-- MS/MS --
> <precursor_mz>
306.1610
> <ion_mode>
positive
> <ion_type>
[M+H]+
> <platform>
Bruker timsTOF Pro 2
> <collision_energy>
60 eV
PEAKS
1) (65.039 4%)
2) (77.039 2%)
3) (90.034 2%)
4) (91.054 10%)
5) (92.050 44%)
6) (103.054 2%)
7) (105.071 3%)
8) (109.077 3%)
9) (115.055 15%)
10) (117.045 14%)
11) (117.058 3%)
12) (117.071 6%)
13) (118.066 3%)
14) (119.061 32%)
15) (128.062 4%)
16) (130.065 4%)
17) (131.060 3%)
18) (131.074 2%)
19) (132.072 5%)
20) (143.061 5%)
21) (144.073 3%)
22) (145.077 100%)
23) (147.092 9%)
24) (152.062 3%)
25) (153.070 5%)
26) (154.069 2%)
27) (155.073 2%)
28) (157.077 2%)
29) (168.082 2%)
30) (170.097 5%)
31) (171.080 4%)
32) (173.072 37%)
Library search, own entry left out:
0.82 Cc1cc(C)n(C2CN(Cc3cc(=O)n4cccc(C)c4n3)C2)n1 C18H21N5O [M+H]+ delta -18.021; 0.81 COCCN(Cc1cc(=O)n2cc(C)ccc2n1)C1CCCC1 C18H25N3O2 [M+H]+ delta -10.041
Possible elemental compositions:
C11H21ClFN7 (+2.0 ppm), C19H19N3O (+3.0 ppm), C16H23N3OS (-8.1 ppm); 21 CHNOPSFCl formulas within 10 ppm
Which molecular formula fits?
C19H19N3O
Which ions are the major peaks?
173.072 C10H9N2O+, 145.077 C9H9N2+, 119.061 C7H7N2+
Which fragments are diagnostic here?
91.054 = benzyl/tropylium
Tentative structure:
Cc1cccc2nc(CN3CCc4ccccc4C3)cc(=O)n12
